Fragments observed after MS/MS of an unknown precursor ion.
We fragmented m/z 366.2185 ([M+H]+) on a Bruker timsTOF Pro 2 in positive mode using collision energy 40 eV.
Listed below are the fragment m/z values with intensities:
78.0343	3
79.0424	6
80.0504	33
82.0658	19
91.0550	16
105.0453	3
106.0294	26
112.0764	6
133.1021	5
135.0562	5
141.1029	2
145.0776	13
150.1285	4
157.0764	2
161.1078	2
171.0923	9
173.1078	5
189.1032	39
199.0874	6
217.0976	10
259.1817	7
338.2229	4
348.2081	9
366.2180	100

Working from [M+H]+: M = 366.2185 - 1.0073 = 365.2112 Da.
Mass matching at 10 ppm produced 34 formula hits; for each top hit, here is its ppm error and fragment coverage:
C19H28FN3O3 -0.7 ppm, 97%
C22H27N3O2 +2.5 ppm, 100%
C17H28ClN7 +4.8 ppm, 91%
C15H24FN9O +6.7 ppm, 100%
C19H31N3O2S -6.8 ppm, 92%
Candidate C22H27N3O2 preferred (+2.5 ppm, RDBE 11); candidates such as C15H24FN9O achieve the same coverage only with more heteroatom kinds.
Product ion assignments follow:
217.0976 C12H13N2O2+, loss of C10H15N
189.1032 C11H13N2O+, loss of C11H15NO
145.0776 C9H9N2+, loss of C13H19NO2
106.0294 C6H4NO+, loss of C16H24N2O
91.0550 C7H7+, loss of C15H21N3O2; benzyl/tropylium
82.0658 C5H8N+, loss of C17H20N2O2
80.0504 C5H6N+, loss of C17H22N2O2
The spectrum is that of N-(2-phenylbutyl)-1-(pyridine-4-carbonyl)piperidine-4-carboxamide, C22H27N3O2, SMILES CCC(CNC(=O)C1CCN(C(=O)c2ccncc2)CC1)c1ccccc1.
